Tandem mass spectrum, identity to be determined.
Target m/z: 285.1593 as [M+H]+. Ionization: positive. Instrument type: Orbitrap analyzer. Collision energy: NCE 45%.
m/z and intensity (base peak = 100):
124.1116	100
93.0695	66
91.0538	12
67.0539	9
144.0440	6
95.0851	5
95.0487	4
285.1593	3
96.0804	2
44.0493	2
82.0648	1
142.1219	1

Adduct [M+H]+ -> M = 285.1593 - 1.0073 = 284.1520 Da
11 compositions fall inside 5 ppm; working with C17H20N2O2 (-1.6 ppm; RDBE 9).
Peak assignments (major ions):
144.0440 C9H6NO+, loss of C8H15NO
124.1116 C8H14N+, loss of C9H7NO2
93.0695 C7H9+, loss of C10H12N2O2
91.0538 C7H7+, loss of C10H14N2O2
67.0539 C5H7+, loss of C12H14N2O2
Chemical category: Indoles and derivatives / Indolecarboxylic acids and derivatives
It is tropisetron, C17H20N2O2; SMILES string CN1C2CCC1CC(OC(=O)c1c[nH]c3ccccc13)C2.
